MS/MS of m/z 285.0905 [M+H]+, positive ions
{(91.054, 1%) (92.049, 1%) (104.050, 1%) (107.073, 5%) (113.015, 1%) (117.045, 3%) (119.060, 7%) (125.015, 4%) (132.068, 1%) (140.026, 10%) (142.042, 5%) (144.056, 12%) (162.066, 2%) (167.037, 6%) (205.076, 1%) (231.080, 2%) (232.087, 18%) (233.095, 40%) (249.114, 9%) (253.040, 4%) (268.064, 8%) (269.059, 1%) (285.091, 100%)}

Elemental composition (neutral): C15H13ClN4. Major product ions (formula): 249.114 C15H13N4+; 233.095 C15H11N3+; 232.087 C15H10N3+; 144.056 C8H6N3+; 140.026 C7H7ClN+. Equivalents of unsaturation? 11. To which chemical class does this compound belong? Diazanaphthalenes / Benzodiazines. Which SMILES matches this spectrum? Cc1ccc(Nc2nc(N)c3ccccc3n2)cc1Cl. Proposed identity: RPW-24. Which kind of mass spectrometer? Orbitrap ID-X. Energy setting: merged NCE 20/60.
